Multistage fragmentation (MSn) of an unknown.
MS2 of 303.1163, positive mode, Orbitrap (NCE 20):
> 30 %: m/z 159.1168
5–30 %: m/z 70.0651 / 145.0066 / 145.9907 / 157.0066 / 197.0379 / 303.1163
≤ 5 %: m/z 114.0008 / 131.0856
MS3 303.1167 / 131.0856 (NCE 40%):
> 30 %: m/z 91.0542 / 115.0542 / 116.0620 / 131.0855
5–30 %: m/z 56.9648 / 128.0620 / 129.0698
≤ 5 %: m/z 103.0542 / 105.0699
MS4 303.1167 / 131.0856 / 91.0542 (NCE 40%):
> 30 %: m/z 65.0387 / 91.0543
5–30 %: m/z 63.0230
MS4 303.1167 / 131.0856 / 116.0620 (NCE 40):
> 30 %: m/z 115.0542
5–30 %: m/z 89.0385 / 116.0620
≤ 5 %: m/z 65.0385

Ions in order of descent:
C16H19N2O2S+, minus C6H8N2O2S gives C10H11+, minus C3H4 gives C7H7+
C16H19N2O2S+, minus C6H8N2O2S gives C10H11+, minus CH3 gives C9H8+
ADDUCT	[M+H]+
FORMULA	C16H18N2O2S
SMILES	c1ccc(C)c(C)c1C1CCCN1C(=O)c1csc(=O)[nH]1
